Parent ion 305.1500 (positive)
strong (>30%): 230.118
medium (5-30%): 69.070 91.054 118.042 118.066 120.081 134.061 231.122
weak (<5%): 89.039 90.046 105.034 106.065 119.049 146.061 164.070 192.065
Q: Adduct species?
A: [M+H]+
Q: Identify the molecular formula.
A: C16H20N2O4
Q: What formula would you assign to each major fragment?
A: 230.118 C14H16NO2+; 192.065 C10H10NO3+; 134.061 C8H8NO+; 120.081 C8H10N+; 118.066 C8H8N+; 118.042 C8H6O+; 91.054 C7H7+; 69.070 C5H9+
Q: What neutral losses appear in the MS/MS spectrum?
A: C2H5NO2 (glycine) to 230.118
Q: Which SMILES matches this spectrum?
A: O=C(O)CNC(=O)c1ccc(CNC(=O)C2CCCC2)cc1
Q: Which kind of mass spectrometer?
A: Bruker timsTOF Pro 2
Q: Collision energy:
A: 20/40/60 eV combined
Q: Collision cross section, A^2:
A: 185.6
